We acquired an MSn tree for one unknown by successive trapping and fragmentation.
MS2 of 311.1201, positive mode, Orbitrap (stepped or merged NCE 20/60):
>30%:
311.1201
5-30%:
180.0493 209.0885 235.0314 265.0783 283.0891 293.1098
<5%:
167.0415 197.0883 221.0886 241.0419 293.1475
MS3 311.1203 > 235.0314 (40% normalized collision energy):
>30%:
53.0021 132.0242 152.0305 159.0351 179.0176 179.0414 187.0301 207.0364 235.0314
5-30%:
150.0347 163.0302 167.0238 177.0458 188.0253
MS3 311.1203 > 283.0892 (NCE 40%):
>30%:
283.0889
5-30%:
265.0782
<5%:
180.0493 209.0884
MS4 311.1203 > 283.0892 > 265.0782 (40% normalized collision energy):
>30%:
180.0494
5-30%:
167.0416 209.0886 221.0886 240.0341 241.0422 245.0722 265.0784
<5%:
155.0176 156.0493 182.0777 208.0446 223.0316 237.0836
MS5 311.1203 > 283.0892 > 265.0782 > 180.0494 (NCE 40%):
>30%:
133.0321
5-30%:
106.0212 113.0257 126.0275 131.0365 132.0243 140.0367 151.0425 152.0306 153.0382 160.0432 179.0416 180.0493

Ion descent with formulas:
C15H17F2N2O3+ -(C4H12O)-> C11H5F2N2O2+
C15H17F2N2O3+ -(C2H4)-> C13H13F2N2O3+ -(H2O)-> C13H11F2N2O2+
Adduct: [M+H]+
Formula: C15H16F2N2O3
Smiles: CCCNc1c(F)cc2c(=O)c(C(=O)O)cn(CC)c2c1F
